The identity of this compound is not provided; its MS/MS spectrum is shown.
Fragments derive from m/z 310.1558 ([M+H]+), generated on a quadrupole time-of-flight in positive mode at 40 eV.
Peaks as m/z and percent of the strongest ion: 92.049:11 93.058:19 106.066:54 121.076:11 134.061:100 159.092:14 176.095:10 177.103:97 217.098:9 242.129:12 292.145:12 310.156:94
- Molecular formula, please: C18H19N3O2
- Moieties: amide, lactam, benzene ring, pyridine
- Write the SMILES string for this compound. O=C(CCc1cccnc1)Nc1ccc(N2CCCC2=O)cc1
